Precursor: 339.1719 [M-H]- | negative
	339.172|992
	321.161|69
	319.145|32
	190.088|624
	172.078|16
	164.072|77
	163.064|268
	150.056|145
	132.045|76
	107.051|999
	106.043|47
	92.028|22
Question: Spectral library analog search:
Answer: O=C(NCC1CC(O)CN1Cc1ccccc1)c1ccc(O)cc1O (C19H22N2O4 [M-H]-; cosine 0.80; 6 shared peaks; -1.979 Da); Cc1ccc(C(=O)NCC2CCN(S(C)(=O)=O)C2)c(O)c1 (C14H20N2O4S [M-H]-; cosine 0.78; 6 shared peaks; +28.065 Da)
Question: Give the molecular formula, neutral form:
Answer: C20H24N2O3
Question: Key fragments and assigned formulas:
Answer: 190.088 C11H12NO2-; 163.064 C9H9NO2-; 107.051 C7H7O-
Question: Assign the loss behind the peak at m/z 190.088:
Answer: C9H11NO
Question: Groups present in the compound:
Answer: amide, phenol, alcohol, tertiary amine, benzene ring, pyrrolidine
Question: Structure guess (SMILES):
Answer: Cc1ccc(C(=O)NCC2CC(O)CN2Cc2ccccc2)c(O)c1
Question: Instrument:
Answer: Bruker timsTOF Pro 2
Question: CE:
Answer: 40 eV
Question: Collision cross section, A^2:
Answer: 183.5
